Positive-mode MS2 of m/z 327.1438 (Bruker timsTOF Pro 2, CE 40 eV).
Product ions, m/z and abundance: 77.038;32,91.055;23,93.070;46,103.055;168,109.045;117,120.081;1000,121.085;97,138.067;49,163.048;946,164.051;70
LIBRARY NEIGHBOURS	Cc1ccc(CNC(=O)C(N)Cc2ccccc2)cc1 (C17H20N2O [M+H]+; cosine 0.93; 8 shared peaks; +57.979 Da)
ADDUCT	[M+H]+
NEUTRAL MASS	326.1354
CANDIDATE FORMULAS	C7H19ClF4N8 (+2.4 ppm), C15H17F3N4O (+3.3 ppm), C17H18N4O3 (-4.2 ppm), C13H22N6S2 (+5.5 ppm); 47 CHNOPSFCl formulas within 10 ppm
FORMULA	C15H17F3N4O
PRECURSOR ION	C15H18F3N4O+
NAME	(2S)-2-amino-N-{[1-methyl-3-(trifluoromethyl)-1H-pyrazol-4-yl]methyl}-3-phenylpropanamide
SMILES	Cn1cc(CNC(=O)C(N)Cc2ccccc2)c(C(F)(F)F)n1
